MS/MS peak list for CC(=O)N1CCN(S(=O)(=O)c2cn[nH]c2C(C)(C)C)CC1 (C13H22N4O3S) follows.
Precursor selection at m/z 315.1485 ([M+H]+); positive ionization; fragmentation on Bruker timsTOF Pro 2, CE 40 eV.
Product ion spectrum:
mz_values: [81.045,83.061,85.076,87.092,125.108,139.087,149.039,187.054]
intensity_values: [11,9,50,14,98,30,19,100]
